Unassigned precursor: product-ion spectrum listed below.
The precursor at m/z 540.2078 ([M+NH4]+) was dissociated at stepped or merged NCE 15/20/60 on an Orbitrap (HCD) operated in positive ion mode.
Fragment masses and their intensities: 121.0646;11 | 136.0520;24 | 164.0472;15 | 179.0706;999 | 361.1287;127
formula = C25H30O12
groups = ester, alcohol, methoxy, glycoside, benzene ring
smiles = O=C(Oc1cc(C)c(C(=O)OC)c(OC2OC(CO)C(O)C(O)C2O)c1)c1c(C)cc(OC)cc1OC
